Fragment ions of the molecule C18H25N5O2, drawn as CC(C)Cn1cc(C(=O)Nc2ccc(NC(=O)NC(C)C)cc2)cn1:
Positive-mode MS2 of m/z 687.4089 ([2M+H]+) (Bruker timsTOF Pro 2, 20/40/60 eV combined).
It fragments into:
344.2086 100
285.1346 25
151.0875 9
259.1551 5
258.1481 3
302.1611 3
229.0723 2
CCS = 280.0
